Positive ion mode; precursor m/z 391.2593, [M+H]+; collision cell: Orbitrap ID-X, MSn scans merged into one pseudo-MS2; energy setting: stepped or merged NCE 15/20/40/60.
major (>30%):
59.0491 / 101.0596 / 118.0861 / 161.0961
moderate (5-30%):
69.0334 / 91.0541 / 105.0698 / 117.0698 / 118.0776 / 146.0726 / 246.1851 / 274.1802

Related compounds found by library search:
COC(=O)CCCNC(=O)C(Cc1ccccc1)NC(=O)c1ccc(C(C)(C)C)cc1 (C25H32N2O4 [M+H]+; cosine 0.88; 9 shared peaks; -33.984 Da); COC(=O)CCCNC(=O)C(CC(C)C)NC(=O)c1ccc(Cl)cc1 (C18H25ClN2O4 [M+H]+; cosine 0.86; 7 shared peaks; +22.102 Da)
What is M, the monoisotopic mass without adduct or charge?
390.2519
Possible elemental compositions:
C22H34N2O4 (+0.4 ppm), C16H35N6O3P (+3.1 ppm), C17H34F4N2O3 (+3.8 ppm), C22H37ClF2O (+4.9 ppm); 19 CHNOPSFCl formulas within 5 ppm
Provide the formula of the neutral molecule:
C22H34N2O4
Which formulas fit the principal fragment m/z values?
274.1802 C17H24NO2+, 161.0961 C11H13O+, 118.0861 C5H12NO2+, 101.0596 C5H9O2+, 59.0491 C3H7O+
Which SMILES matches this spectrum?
COC(=O)CCCNC(=O)C(CC(C)C)NC(=O)c1ccc(C(C)(C)C)cc1
